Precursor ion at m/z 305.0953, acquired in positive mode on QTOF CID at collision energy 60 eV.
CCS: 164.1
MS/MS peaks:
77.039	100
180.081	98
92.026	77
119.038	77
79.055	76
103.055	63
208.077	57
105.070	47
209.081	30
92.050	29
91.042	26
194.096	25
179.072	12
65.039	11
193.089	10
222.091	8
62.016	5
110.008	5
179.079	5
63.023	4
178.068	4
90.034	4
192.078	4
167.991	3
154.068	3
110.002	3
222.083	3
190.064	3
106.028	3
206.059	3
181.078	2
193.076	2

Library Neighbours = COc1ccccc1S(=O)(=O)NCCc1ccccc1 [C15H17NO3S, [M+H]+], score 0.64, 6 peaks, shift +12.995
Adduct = [M+H]+
Formula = C15H16N2O3S
Fragments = 103.055 C8H7+, 79.055 C6H7+, 77.039 C6H5+
Diagnostic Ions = 77.039 = phenyl
Groups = amide; aniline nitrogen; sulfonamide; benzene ring
Smiles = Cc1ccc(C)c(S(=O)(=O)Nc2ccccc2C(N)=O)c1
Name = 2-(2,5-dimethylbenzenesulfonamido)benzamide
